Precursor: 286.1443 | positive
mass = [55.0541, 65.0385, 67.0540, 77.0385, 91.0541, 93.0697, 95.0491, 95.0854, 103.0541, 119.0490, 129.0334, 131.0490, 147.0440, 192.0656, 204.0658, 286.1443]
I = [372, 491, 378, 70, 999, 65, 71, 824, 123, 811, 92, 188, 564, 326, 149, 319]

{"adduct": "[M+H-H2O]+", "neutral_mass": "303.1471", "candidate_formulas": "C12H24F3NO2S (-1.3 ppm), C8H23FN5O4P (+1.4 ppm), C17H21NO4 (+1.7 ppm), C18H17N5 (-2.7 ppm), C12H22ClN5O2 (+4.6 ppm); 11 CHNOPSFCl formulas within 5 ppm", "formula": "C17H21NO4", "groups": "lactone, amide, alcohol, benzene ring", "smiles": "N(CC1(O)CCCCC1)C(=O)C1Cc2ccccc2C(=O)O1", "instrument": "Orbitrap ID-X, MSn scans merged into one pseudo-MS2", "collision_energy": "NCE 20/30/40/60 merged"}
